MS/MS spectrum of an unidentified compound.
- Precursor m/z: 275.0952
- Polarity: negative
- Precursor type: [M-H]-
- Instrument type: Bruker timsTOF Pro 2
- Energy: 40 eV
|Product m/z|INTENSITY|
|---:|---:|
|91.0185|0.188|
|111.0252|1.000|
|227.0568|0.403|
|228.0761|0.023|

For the [M-H]- case the neutral comes to 275.0952 + 1.0073 = 276.1025 Da.
Taking C13H13FN4O2 from the 29 candidates at 10 ppm (+0.8 ppm error, RDBE 9).
Sub-formulas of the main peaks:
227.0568 C11H7N4O2-, loss of C2H5F
111.0252 C6H4FO-, loss of C7H8N4O
91.0185 C6H3O-, loss of C7H9FN4O
Which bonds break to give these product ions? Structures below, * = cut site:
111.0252 *c1c(O)cccc1F
91.0185 *c1cccc(O)c1*
In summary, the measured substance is O=C(Nc1nnc2n1CCCC2)c1c(O)cccc1F, of composition C13H13FN4O2.
